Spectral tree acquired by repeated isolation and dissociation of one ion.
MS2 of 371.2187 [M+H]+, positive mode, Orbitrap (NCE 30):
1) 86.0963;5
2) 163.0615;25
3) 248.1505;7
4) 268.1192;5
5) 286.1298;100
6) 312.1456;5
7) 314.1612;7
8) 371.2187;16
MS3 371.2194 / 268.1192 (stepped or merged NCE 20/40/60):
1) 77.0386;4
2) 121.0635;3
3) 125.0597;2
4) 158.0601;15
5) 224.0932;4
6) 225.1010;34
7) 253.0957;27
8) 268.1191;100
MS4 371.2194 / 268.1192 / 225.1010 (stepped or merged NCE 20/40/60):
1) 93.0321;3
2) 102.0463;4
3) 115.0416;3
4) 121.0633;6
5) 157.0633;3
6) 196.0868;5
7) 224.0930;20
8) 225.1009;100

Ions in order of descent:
C19H27N6O2+, minus C5H13NO gives C14H14N5O+, minus C2H3O gives C12H11N5+
Formula	C19H26N6O2
Smiles	COc1ccc(NC(=O)c2cnc(N3CCN(C(C)C)CC3)nc2N)cc1
